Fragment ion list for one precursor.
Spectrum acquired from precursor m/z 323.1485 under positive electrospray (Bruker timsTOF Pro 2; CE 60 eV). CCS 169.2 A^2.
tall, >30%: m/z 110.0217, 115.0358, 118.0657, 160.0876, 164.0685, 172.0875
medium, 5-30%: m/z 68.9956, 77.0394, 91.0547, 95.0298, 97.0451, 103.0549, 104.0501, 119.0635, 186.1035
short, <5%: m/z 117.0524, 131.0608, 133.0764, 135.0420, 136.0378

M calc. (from [M+H]+): 323.1485 - 1.0073 = 322.1412 Da
Note: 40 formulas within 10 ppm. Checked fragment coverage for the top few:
C11H15FN10O -0.7 ppm, 89%
C16H17F3N4 +2.1 ppm, 97%
C13H19ClN8 -2.8 ppm, 88%
C11H18N10S -7.6 ppm, 88%
Anyone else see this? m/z 68.9956 fits CF3+ from C16H17F3N4 but nothing from C11H15FN10O.
C16H17F3N4 accounts for the largest share of fragment intensity and is selected (+2.1 ppm, RDBE 9).
Fragment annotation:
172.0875 C10H10N3+, loss of C6H8F3N
164.0685 C7H9F3N+, loss of C9H9N3
160.0876 C9H10N3+, loss of C7H8F3N
115.0358 C6H5F2+, loss of C10H13FN4
77.0394 C6H5+, loss of C10H13F3N4; phenyl
Substructure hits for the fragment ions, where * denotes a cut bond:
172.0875 *Cc1nnc(-c2ccccc2)n1C
164.0685 *CN1CC2CC1(C(F)(F)F)C2
160.0876 *c1nnc(-c2ccccc2)n1C
77.0394 *c1ccccc1
The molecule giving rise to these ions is Cn1c(CN2CC3CC2(C(F)(F)F)C3)nnc1-c1ccccc1 (C16H17F3N4).
